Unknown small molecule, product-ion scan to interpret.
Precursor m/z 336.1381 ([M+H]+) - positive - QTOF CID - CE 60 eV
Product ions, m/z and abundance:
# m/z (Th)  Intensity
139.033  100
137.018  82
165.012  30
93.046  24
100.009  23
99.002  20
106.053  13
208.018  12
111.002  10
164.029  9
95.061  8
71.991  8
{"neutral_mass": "335.1304", "precursor_ion": "C16H22N3O3S+", "fragments": "165.012 C7H5N2OS+; 164.029 C7H6N3S+; 139.033 C6H7N2S+; 137.018 C6H5N2S+", "formula": "C16H21N3O3S", "rdbe": "8", "groups": "ester, amide, methoxy, imidazole, thiazole", "smiles": "n1ccn2c(C)c(C(=O)NC3CCCCCC3C(=O)OC)sc12"}
